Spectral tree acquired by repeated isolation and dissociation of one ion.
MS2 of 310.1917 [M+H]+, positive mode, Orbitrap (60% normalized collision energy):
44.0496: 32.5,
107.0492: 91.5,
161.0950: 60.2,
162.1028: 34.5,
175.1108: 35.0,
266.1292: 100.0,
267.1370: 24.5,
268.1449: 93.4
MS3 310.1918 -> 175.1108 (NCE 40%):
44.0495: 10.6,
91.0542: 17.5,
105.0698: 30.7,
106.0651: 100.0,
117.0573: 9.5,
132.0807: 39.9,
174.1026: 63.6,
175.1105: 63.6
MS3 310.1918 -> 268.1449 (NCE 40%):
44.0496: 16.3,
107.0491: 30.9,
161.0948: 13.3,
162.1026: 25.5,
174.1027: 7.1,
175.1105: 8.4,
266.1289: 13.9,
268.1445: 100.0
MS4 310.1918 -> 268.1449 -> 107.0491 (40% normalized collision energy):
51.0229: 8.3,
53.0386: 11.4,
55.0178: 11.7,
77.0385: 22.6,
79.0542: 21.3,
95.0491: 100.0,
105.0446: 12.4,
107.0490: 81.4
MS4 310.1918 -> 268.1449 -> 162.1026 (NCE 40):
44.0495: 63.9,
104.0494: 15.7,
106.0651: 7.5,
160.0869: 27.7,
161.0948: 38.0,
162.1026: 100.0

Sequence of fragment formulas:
C19H24N3O+ -(C3H6)-> C16H18N3O+ -(C9H11N3)-> C7H7O+
C19H24N3O+ -(C3H6)-> C16H18N3O+ -(C7H6O)-> C9H12N3+
So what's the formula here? C19H23N3O
Which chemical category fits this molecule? Benzenoids > Benzene and substituted derivatives > Diphenylmethanes
What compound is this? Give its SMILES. CC(C)Oc1ccc(Cc2ccc(NC3=NCCN3)cc2)cc1
